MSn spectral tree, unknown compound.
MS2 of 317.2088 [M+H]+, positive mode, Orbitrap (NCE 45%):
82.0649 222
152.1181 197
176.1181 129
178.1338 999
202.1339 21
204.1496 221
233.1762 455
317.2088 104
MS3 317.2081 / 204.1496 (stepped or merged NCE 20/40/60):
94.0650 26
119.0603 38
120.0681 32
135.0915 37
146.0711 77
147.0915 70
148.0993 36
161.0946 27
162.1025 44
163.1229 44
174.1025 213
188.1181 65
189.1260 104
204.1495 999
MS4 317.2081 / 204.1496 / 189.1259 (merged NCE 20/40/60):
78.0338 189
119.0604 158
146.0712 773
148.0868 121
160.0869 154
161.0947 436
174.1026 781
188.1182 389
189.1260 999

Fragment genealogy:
C16H25N6O+, minus C4H7N3O gives C12H18N3+, minus CH3 gives C11H15N3+
Q: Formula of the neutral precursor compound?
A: C16H24N6O
Q: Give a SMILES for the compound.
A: CCc1c(C)nc(C)nc1N1CCN(Cc2nnc(C)o2)CC1
